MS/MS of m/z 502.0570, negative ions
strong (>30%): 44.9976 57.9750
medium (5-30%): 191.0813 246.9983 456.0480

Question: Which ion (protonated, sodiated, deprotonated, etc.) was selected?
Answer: [M+HCOO]-
Question: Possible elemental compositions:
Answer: C17H13F6NO7 (-1.8 ppm), C12H19F3NO12P (-2.0 ppm), C18H17F2N3O5S2 (+2.2 ppm), C13H15F3N5O8P (-4.9 ppm); 175 CHNOPSFCl formulas within 5 ppm
Question: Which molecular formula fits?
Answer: C18H17F2N3O5S2
Question: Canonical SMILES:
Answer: COc1ccc(CN(c2ncns2)S(=O)(=O)c2cc(F)c(CO)cc2F)c(OC)c1
Question: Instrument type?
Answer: Orbitrap ID-X
Question: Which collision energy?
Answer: 20% (normalized)
